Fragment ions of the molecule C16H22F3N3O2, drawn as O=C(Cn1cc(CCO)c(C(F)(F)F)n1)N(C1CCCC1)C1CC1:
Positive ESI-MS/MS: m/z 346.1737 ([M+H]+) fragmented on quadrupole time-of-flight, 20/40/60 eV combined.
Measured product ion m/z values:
+++ > 30 %: [278.1114,260.1008,193.0589]
++ 5–30 %: [346.1741,258.1048,238.0990,218.0928,177.0640,175.0487,163.0485,157.0585,153.0466,105.0455,70.0655]
+ ≤ 5 %: [240.0952,173.0529,155.0421,143.0424,128.0315,106.0527]
Collision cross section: 181.8
